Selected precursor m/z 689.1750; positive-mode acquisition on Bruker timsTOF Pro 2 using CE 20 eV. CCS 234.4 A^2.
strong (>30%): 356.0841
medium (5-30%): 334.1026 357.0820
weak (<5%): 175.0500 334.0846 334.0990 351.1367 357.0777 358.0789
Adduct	[2M+Na]+
Formula	C16H13F2N3O3
Fragments	175.0500 C9H7N2O2+
Rdbe	11
Name	2-(3-cyano-4-methyl-2-oxo-1,2-dihydropyridin-1-yl)-N-[2-(difluoromethoxy)phenyl]acetamide
Smiles	c1(=O)c(C#N)c(C)ccn1CC(=O)Nc1ccccc1OC(F)F
